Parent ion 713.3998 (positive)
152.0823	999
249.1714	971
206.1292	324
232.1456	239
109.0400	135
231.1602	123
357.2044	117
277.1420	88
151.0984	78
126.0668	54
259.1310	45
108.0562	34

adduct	[2M+H]+
formula	C18H24N6O2
smiles	Cc1cn[nH]c1C(=O)N1CCN(C(=O)c2[nH]ncc2C)C2CCCCC21
instrument	Bruker timsTOF Pro 2
collision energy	60 eV
ccs	255.2
